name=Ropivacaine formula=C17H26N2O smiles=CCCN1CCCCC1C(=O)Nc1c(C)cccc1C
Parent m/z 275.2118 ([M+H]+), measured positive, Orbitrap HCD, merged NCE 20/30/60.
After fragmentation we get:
ProductMz	Abundance	label
126.128	1.00	C8H16N+
275.212	0.17	C17H27N2O+
84.081	0.15	C5H10N+
98.096	0.05	C6H12N+
56.049	0.03	C3H6N+
